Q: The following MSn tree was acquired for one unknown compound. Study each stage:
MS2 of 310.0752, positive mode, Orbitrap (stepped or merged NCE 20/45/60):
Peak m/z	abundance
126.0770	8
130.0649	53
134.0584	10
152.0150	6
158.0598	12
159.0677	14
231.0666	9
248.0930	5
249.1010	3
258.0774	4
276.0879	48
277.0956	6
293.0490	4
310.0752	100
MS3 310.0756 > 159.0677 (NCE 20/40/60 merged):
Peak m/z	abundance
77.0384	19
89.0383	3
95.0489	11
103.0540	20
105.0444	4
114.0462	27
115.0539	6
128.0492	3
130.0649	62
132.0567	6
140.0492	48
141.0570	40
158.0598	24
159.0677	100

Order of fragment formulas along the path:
C15H12N5OS+ -(C5H3N4S)-> C10H9NO+
adduct: [M+H]+
formula: C15H11N5OS
smiles: Oc1cc(CSc2ncnc3nc[nH]c23)c2ccccc2n1
